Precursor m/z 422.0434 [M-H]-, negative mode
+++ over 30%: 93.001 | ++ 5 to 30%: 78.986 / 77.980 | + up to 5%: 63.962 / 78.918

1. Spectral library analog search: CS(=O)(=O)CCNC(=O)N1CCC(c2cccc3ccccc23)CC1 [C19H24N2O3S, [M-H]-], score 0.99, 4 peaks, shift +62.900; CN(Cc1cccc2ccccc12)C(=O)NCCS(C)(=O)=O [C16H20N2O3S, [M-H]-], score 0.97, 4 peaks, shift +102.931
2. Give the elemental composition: C19H22BrNO3S
3. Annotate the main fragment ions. 93.001 C2H5O2S-; 78.986 CH3O2S-; 77.980 CH2O2S-
4. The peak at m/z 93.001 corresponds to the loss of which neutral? C17H16BrNO
5. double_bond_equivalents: 9
6. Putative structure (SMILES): CC(NC(=O)CS(=O)(=O)CCCc1ccccc1)c1cccc(Br)c1
7. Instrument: Bruker timsTOF Pro 2
8. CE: 40 eV
9. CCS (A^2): 193.5
